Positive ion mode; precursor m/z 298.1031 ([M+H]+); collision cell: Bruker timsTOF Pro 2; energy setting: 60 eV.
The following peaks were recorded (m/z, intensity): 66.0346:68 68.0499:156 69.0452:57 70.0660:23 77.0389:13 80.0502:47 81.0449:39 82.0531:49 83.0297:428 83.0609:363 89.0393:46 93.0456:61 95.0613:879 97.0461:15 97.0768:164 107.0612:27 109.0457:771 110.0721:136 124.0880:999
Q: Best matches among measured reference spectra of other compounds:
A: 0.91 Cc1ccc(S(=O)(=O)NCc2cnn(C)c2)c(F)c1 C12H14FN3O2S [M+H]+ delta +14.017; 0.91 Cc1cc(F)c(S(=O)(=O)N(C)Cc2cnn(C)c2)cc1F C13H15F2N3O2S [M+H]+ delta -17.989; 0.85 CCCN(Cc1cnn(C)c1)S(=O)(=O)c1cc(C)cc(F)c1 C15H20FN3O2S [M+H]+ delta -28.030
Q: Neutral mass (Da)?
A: 297.0947
Q: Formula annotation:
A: C13H16FN3O2S
Q: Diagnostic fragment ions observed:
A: 109.0457 = fluorobenzyl
Q: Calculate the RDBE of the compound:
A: 7
Q: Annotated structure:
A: Cc1ccc(F)c(S(=O)(=O)N(C)Cc2cnn(C)c2)c1
